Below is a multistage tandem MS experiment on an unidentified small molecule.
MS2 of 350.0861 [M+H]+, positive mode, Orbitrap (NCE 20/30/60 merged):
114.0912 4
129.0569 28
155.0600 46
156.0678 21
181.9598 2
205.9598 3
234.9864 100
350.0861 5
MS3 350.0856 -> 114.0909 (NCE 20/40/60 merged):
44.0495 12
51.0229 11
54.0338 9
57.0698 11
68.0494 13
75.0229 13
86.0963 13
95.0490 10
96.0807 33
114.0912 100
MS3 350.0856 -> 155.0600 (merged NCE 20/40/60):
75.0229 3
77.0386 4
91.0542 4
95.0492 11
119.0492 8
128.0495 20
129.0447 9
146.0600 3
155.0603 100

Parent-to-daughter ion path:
C16H21BrN3O+ -(C10H9BrN2)-> C6H12NO+
C16H21BrN3O+ -(C6H14BrNO)-> C10H7N2+
FORMULA: C16H20BrN3O
SMILES: CCC1CN(Cc2cnn(-c3ccc(Br)cc3)c2)CC1O
